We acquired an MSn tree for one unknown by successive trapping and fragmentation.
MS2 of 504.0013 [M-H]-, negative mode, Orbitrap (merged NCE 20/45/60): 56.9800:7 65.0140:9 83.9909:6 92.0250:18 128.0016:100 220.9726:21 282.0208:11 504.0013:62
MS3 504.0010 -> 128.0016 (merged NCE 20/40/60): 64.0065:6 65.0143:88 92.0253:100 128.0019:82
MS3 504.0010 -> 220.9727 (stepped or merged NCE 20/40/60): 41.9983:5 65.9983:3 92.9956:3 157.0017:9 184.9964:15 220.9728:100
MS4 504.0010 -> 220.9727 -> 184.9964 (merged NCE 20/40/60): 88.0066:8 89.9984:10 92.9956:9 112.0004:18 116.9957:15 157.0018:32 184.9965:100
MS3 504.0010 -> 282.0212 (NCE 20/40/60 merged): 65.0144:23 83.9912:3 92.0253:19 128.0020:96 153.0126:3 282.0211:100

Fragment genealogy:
C17H11Cl2F3N7O2S- -(C13H8ClF3N4O2S)-> C4H3ClN3-
- Formula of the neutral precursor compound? C17H12Cl2F3N7O2S
- SMILES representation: c1nc(C(C)NC(=O)c2ncnc(N)c2Cl)sc1C(=O)Nc1cc(C(F)(F)F)c(Cl)cn1
